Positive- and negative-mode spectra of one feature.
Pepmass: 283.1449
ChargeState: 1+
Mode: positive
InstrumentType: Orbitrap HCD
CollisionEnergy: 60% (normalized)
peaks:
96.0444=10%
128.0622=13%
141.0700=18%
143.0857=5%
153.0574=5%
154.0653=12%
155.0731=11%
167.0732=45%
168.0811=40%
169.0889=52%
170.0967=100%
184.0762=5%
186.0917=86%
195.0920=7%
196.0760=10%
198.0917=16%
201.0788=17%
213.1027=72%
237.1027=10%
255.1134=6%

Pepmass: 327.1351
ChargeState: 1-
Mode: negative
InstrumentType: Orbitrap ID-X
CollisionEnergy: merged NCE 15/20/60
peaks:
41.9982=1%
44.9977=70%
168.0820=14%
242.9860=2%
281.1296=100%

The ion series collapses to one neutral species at 282.1376 from 283.1449 as [M+H]+; 282.1369 from 327.1351 as [M+HCOO]-.
FORMULA: C17H18N2O2
FRAGMENTS: from the [M+HCOO]- precursor, 281.1296 C17H17N2O2-, 168.0820 C12H10N-
SMILES: Cc1cccc(-c2cncc(C(=O)NC3CCOC3)c2)c1
